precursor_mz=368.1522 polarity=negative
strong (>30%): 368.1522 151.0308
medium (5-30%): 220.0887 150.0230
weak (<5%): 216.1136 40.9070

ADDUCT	[M-H]-
NEUTRAL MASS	369.1601
FORMULA	C19H20FN5O2
FRAGMENTS	220.0887 C11H11FN3O-, 151.0308 C7H4FN2O-
GROUPS	amide; benzene ring; pyrrolidine; pyrazole; aryl fluoride
SMILES	O=C(c1n[nH]c2c1CCCC2)N1CCC(Nc2nc3c(F)cccc3o2)C1
INSTRUMENT	Orbitrap ID-X
COLLISION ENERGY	stepped or merged NCE 20/45/60
